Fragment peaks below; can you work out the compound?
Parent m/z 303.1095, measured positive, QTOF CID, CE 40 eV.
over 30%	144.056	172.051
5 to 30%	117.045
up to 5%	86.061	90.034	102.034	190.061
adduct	[M+H]+
formula	C14H14N4O4
groups	carboxylic acid; amide; benzene ring; morpholine
smiles	C1CN(C(=O)c2cccc(-c3ncn[nH]3)c2)C(C(=O)O)CO1
